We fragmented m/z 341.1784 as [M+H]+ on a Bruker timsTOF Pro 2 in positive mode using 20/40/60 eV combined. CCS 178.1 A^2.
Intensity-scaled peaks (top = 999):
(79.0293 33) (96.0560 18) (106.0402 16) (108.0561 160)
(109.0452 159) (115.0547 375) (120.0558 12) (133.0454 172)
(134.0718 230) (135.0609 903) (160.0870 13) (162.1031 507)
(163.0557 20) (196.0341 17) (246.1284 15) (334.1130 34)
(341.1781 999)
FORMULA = C19H21FN4O
SMILES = O=C(NC1CCCN(c2ncccn2)C1)C1(c2ccc(F)cc2)CC1
